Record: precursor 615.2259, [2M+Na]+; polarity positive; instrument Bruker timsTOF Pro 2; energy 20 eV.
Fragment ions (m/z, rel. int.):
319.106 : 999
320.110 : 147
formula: C14H17FN2O4
fragments: 319.106 C14H17FN2NaO4+
